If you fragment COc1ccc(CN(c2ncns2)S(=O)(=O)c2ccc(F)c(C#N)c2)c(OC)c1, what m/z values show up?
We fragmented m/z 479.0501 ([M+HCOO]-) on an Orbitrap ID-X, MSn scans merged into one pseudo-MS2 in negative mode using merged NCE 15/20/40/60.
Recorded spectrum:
mz,intensity,formula
40.0065,125,
41.0144,43,
44.9977,88,
57.9753,324,
77.9655,21,
103.9687,93,
113.0146,57,
120.0256,43,C7H3FN-
133.0208,67,
136.0204,83,
160.0317,245,
183.9873,25,C7H3FNO2S-
191.0824,164,
223.9935,999,
282.9760,60,C9H4FN4O2S2-
433.0438,93,C18H14FN4O4S2-
